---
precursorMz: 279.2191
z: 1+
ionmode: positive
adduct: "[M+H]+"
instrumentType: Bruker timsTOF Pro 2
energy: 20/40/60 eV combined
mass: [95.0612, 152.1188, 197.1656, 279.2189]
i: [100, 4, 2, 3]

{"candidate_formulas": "C12H27FN4O2 (+0.1 ppm), C13H31N2O2P (-1.8 ppm), C15H26N4O (+4.2 ppm), C12H30N4OS (-7.9 ppm), C14H30O5 (+9.0 ppm); 7 CHNOPSFCl formulas within 10 ppm", "formula": "C15H26N4O", "fragments": "152.1188 C8H14N3+, 95.0612 C5H7N2+", "smiles": "Cn1nccc1CNC(C)(C)C(=O)NCC1CCCC1"}
